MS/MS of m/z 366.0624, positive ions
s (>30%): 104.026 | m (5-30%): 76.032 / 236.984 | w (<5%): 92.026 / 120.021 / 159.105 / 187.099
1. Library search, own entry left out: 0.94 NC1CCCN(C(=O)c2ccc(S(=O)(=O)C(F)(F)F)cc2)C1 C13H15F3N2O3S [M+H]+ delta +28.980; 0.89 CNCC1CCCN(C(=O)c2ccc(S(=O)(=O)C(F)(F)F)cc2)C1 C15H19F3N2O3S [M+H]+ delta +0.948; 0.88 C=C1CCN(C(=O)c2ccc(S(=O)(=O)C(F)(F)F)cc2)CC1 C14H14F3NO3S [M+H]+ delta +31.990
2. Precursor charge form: [M+H]+
3. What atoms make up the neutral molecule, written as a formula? C14H14F3NO5S
4. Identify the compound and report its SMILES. O=C(O)C1CCCN(C(=O)c2ccc(S(=O)(=O)C(F)(F)F)cc2)C1
5. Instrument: Bruker timsTOF Pro 2
6. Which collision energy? 60 eV
7. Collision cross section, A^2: 179.2
